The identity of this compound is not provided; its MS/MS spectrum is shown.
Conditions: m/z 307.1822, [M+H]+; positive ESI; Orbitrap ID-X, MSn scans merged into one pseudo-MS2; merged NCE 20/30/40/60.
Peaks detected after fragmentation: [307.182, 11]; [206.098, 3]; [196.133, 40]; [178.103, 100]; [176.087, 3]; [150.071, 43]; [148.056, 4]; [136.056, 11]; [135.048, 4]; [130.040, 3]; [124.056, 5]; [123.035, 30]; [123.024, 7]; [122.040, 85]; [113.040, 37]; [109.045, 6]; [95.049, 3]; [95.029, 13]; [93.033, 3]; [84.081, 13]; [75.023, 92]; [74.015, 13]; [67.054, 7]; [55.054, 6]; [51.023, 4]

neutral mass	306.1744
precursor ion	C17H24FN2O2+
fragments	196.133 C11H18NO2+, 178.103 C11H13FN+, 150.071 C9H9FN+, 122.040 C7H5FN+, 95.029 C6H4F+, 84.081 C5H10N+, 75.023 C6H3+, 74.015 C6H2+
diagnostic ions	109.045 = fluorobenzyl, 84.081 = tetrahydropyridinium (piperidine type)
formula	C17H23FN2O2
rdbe	7
groups	amide, aniline nitrogen, benzene ring, piperidine, aryl fluoride
smiles	O=C(NC1CCCN(c2ccccc2F)C1)C1CCOCC1
